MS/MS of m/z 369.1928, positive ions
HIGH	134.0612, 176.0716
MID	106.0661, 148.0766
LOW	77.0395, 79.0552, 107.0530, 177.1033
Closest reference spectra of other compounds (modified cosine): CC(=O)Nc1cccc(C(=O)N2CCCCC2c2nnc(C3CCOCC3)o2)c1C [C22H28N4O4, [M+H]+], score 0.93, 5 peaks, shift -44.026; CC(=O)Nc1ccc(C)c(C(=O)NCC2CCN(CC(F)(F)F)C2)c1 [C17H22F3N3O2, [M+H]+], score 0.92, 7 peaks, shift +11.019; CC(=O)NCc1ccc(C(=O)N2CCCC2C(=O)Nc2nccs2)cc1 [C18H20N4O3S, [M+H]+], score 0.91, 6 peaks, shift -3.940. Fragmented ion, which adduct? [M+H]+. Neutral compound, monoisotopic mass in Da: 368.1848. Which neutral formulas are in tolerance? C20H24N4O3 (+1.9 ppm), C17H34ClO4P (-7.6 ppm), C12H25FN6O6 (+9.7 ppm); 60 CHNOPSFCl formulas within 10 ppm. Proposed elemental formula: C20H24N4O3. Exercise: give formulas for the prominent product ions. 177.1033 C10H13N2O+, 176.0716 C10H10NO2+, 148.0766 C9H10NO+, 134.0612 C8H8NO+, 106.0661 C7H8N+. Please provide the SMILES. CC(=O)Nc1cccc(C(=O)NCc2cccc(N3CCOCC3)n2)c1C. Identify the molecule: 3-acetamido-2-methyl-N-{[6-(morpholin-4-yl)pyridin-2-yl]methyl}benzamide. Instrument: Bruker timsTOF Pro 2. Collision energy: 40 eV. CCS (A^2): 193.8.
